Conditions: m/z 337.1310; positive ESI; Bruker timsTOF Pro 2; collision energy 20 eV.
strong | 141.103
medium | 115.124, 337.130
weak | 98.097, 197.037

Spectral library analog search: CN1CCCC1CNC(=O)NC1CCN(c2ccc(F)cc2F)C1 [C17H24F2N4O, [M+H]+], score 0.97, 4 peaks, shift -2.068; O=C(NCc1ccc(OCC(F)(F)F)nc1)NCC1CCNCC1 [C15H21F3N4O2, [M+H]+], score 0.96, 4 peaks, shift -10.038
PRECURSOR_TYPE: [M+H]+
Mass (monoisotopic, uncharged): 336.1232
Give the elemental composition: C13H19F3N4OS
Output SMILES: s1cc(C(F)(F)F)nc1CCNC(=O)NC1CCN(C)CC1
